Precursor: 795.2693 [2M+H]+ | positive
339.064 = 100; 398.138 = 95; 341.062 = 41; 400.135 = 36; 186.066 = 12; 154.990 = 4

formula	C20H20ClN5O2
smiles	CCCNC(=O)c1ccc(NC(=O)c2cncc(-c3cnn(C)c3)c2)cc1Cl
name	N-[3-chloro-4-(propylcarbamoyl)phenyl]-5-(1-methyl-1H-pyrazol-4-yl)pyridine-3-carboxamide
instrument	Bruker timsTOF Pro 2
collision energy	20/40/60 eV combined
ccs	279.7
